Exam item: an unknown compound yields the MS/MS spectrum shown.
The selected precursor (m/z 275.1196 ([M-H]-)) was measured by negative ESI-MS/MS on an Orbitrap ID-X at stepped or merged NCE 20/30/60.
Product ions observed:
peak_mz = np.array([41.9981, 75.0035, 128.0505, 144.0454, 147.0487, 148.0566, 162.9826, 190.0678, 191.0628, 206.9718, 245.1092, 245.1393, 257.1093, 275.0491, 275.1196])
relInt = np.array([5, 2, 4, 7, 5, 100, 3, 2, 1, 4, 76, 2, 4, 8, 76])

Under [M-H]-, neutral M equals 275.1196 + 1.0073 = 276.1269 Da.
Candidates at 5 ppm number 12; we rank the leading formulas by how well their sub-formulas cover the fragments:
C15H17FN2O2 -1.9 ppm, 94%
C6H19F2N6O2P -2.3 ppm, 92%
C8H14F2N8O +3.7 ppm, 56%
C7H19ClF2N6O -3.0 ppm, 42%
C16H21O2P -3.8 ppm, 38%
On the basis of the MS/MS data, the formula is C15H17FN2O2 (-1.9 ppm; 8 rings and double bonds).
Taking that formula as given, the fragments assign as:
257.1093 C15H14FN2O-, loss of water (H2O)
245.1092 C14H14FN2O-, loss of formaldehyde (CH2O)
148.0566 C9H7FN-, loss of C6H9NO2
147.0487 C9H6FN-, loss of C6H10NO2
144.0454 C9H6NO-, loss of C6H10FNO
128.0505 C9H6N-, loss of C6H10FNO2
41.9981 CNO-, loss of C14H16FNO; cyanate
Likely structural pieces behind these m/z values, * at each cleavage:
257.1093 *CCC1(NC(=O)c2cc3c(C)cc(F)cc3[nH]2)CC1
245.1092 *CC1(NC(=O)c2cc3c(C)cc(F)cc3[nH]2)CC1
148.0566 *c1cc2c(C)cc(F)cc2[nH]1
147.0487 *c1cc2c(C)cc(F)cc2[nH]1
Assigned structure Cc1cc(F)cc2[nH]c(C(=O)NC3(CCO)CC3)cc12; molecular formula C15H17FN2O2.
